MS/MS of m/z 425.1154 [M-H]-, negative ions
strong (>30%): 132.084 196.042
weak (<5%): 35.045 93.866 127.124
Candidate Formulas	C20H21F3N2O3S (+0.4 ppm), C12H26O16 (+1.4 ppm), C15H16F6N6O2 (-2.9 ppm), C19H19N6O4P (+5.0 ppm); 260 CHNOPSFCl formulas within 10 ppm
Formula	C20H21F3N2O3S
Rdbe	10
Smiles	CC(Cc1ccccc1C(F)(F)F)NC(=O)N1CCS(=O)(=O)c2ccccc2C1
Instrument	Bruker timsTOF Pro 2
Collision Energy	20 eV
Ccs	194.4
